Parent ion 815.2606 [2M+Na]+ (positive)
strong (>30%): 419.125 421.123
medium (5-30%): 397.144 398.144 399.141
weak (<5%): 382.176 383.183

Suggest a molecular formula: C21H21ClN4O2. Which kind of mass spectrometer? Bruker timsTOF Pro 2. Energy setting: 20/40/60 eV combined. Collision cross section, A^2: 278.4.
